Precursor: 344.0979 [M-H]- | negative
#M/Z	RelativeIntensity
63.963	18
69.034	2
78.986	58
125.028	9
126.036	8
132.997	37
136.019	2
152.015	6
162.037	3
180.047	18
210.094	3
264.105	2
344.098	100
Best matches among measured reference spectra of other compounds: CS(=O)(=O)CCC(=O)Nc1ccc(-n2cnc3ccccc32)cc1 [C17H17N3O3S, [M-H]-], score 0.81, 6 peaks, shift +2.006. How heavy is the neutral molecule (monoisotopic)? 345.1046. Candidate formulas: C15H20FNO5S (+1.6 ppm), C17H22Cl2FNO (-3.1 ppm), C14H21FN3O2PS (-7.1 ppm), C13H26Cl2NO3P (+7.1 ppm), C17H25Cl2NS (-9.6 ppm); 72 CHNOPSFCl formulas within 10 ppm. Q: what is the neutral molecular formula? C15H20FNO5S. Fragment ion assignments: 180.047 C9H7FNO2-, 132.997 C4H5O3S-, 126.036 C6H5FNO-, 78.986 CH3O2S-, 63.963 O2S-. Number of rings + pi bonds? 6. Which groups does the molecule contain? amide, sulfone, benzene ring, aryl fluoride. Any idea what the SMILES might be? CS(=O)(=O)CCC(=O)Nc1cc(F)ccc1OCC1CCCO1. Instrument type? Bruker timsTOF Pro 2. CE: stepped 20/40/60 eV. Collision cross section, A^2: 177.0.
